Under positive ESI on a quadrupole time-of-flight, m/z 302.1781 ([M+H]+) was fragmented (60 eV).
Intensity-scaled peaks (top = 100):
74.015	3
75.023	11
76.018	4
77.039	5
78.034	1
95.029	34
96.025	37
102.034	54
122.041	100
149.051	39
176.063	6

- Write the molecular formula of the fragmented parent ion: C16H21FN5+
- Candidate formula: C16H20FN5
- What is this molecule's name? 3-{[3-fluoro-4-(1H-1,2,4-triazol-1-yl)phenyl]methyl}-3,9-diazabicyclo[4.2.1]nonane
- Identify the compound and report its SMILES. Fc1cc(CN2CCC3CCC(C2)N3)ccc1-n1cncn1
